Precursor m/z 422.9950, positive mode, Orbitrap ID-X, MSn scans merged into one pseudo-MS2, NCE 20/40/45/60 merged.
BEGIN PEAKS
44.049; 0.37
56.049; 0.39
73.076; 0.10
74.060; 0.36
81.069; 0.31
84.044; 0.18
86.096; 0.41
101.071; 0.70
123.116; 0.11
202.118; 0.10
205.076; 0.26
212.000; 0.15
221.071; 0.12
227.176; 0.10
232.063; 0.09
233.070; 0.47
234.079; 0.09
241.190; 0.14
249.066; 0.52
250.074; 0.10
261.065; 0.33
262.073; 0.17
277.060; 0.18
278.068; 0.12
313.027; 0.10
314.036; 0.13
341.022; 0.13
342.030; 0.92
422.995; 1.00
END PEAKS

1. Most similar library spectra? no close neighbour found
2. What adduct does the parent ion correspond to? [M+H]+
3. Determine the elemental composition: C16H10N2O8S2
4. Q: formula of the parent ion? C16H11N2O8S2+
5. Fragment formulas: 342.030 C16H10N2O5S+; 262.073 C16H10N2O2+; 261.065 C16H9N2O2+; 233.070 C15H9N2O+; 212.000 C8H6NO4S+
6. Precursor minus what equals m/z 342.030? HO3S
7. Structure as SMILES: O=C1C(c2[nH]c3ccc(S(=O)(=O)O)cc3c2O)=Nc2ccc(S(=O)(=O)O)cc21
8. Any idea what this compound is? Indigotindisulfonic acid
